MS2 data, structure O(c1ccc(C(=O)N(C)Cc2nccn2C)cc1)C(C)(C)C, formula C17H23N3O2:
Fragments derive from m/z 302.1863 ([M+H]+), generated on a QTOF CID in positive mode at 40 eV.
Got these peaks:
major (above 30% of base peak): 121.0292 | moderate (5-30%): 93.0342 95.0610
CCS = 182.2
